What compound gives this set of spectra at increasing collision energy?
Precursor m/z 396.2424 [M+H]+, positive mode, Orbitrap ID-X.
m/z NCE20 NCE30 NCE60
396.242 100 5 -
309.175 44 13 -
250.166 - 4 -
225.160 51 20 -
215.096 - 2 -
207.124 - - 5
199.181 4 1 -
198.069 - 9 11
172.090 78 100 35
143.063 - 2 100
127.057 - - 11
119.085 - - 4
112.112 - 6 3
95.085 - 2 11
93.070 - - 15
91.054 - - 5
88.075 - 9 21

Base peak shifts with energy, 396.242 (C19H34N5O2S+) first, then 143.063 (C6H11N2S+) at the top of the ramp.
FRAGMENTS: 309.175 C15H25N4OS+, 225.160 C12H21N2O2+, 198.069 C8H12N3OS+, 172.090 C7H14N3S+, 143.063 C6H11N2S+, 95.085 C7H11+, 93.070 C7H9+, 88.075 C4H10NO+
FORMULA: C19H33N5O2S
SMILES: CC(C)(C)c1nnc(CNC(=O)NCC2(N3CCOCC3)CCCCC2)s1
